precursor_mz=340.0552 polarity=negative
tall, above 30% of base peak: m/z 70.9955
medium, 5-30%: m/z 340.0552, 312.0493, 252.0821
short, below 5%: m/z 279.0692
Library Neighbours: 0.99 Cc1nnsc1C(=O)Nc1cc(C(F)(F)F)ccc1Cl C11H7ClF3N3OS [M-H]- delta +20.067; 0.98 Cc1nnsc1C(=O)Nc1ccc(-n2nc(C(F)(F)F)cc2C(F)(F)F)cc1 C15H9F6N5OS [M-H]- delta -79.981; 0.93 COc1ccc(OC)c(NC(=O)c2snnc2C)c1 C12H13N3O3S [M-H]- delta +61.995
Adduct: [M-H]-
Candidate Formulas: C14H10F3N3O4 (+0.4 ppm), C10H15ClF2N5O2P (+1.4 ppm), C19H13ClFNO2 (+1.7 ppm), C10H14F6NO3P (+2.7 ppm), C17H12FN3O2S (-2.8 ppm); 53 CHNOPSFCl formulas within 5 ppm
Formula: C17H12FN3O2S
Groups: amide, ketone, benzene ring, aryl fluoride
Smiles: Cc1nnsc1C(=O)Nc1ccc(C(=O)c2ccc(F)cc2)cc1
Instrument: Orbitrap ID-X
Collision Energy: NCE 20%
